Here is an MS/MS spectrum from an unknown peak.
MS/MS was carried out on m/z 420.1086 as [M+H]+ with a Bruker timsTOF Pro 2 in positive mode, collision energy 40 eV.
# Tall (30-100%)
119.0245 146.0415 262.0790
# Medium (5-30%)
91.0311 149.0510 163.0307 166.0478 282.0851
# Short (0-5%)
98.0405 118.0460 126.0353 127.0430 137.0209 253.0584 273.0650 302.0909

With [M+H]+ as the ion type, we get M = 420.1086 - 1.0073 = 419.1013.
Mass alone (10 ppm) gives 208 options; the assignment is C19H13F4N5O2, error +1.9 ppm, RDBE 14.
Main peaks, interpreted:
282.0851 C13H11F3N3O+, loss of C6H3FN2O
262.0790 C13H10F2N3O+, loss of C6H4F2N2O
166.0478 C6H7F3NO+, loss of C13H7FN4O
163.0307 C8H4FN2O+, loss of C11H10F3N3O
149.0510 C8H6FN2+, loss of C11H8F3N3O2
146.0415 C6H6F2NO+, loss of C13H8F2N4O
119.0245 C6H3N2O+, loss of C13H11F4N3O
Identified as C(=O)(c1ccc(C#N)[nH]1)N1CCC(c2nc(-c3ccc(F)cc3)no2)(C(F)(F)F)C1 (molecular formula C19H13F4N5O2).
